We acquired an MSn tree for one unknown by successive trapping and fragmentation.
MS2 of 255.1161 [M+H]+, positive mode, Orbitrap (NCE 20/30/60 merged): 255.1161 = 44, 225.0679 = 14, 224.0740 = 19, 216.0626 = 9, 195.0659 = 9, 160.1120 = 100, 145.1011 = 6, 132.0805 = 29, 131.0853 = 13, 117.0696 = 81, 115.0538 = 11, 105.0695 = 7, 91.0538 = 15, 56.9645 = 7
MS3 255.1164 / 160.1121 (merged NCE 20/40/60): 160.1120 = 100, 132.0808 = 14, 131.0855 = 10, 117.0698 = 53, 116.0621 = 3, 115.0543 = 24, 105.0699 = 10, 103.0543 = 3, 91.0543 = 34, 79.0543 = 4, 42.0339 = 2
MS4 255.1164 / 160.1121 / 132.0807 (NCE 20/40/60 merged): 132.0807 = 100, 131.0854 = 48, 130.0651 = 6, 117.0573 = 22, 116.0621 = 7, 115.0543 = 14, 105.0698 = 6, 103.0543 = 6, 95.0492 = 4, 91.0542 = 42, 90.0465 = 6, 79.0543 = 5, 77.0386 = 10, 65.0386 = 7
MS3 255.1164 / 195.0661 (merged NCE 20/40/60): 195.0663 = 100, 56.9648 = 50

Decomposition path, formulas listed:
C12H19N2O2S+, minus CH5NO2S gives C11H14N+, minus C2H4 gives C9H10N+
{"formula": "C12H18N2O2S", "smiles": "CNS(=O)(=O)N1CCCc2ccccc2CC1"}
